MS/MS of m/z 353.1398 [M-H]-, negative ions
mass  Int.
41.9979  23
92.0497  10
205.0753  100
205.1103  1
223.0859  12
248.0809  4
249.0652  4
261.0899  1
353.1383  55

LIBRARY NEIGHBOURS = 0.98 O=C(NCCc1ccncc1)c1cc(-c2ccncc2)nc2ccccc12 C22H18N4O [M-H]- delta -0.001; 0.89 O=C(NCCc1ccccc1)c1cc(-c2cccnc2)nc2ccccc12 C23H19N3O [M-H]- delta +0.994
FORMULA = C22H18N4O
PRECURSOR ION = C22H17N4O-
FRAGMENTS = 248.0809 C15H10N3O-, 205.0753 C14H9N2-, 92.0497 C6H6N-, 41.9979 CNO-
DIAGNOSTIC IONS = 41.9979 = cyanate
SMILES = O=C(NCCc1ccncc1)c1cc(-c2ccccn2)nc2ccccc12
INSTRUMENT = Orbitrap ID-X
COLLISION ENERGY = NCE 20
